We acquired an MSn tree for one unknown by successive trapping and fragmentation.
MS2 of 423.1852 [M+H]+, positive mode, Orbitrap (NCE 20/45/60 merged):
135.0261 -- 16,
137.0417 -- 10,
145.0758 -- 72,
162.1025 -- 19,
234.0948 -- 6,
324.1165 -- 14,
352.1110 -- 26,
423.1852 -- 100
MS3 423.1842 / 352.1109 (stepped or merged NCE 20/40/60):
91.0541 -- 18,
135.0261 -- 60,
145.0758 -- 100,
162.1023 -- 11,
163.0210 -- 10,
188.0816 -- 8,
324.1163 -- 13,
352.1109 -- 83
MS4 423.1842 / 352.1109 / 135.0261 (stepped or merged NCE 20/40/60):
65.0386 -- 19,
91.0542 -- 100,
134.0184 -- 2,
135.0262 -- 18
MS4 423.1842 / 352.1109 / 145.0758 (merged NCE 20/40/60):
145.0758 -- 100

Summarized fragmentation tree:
C23H27N4O2S+, minus C4H9N gives C19H18N3O2S+, minus C11H11N3O2 gives C8H7S+
C23H27N4O2S+, minus C4H9N gives C19H18N3O2S+, minus C10H9NO2S gives C9H9N2+
Q: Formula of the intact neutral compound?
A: C23H26N4O2S
Q: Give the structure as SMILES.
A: Cn1c(CNC(=O)C2CCc3sc(C(=O)N4CCCC4)cc3C2)nc2ccccc21
